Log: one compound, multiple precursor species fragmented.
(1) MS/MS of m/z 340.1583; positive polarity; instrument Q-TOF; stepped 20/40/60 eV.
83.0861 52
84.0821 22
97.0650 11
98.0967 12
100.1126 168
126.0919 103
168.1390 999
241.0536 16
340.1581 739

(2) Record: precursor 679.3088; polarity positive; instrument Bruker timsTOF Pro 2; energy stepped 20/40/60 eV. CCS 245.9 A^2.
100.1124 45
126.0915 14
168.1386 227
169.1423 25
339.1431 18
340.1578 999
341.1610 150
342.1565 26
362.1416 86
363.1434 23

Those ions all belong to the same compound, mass 339.1510 from 340.1583 as [M+H]+; 339.1508 from 679.3088 as [2M+H]+.
FORMULA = C17H25NO4S
FRAGMENTS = from the [2M+H]+ precursor, 340.1578 C17H26NO4S+; 168.1386 C10H18NO+; 100.1124 C6H14N+
SMILES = CC1CCN(C(=O)CCCOc2ccc(S(C)(=O)=O)cc2)CC1
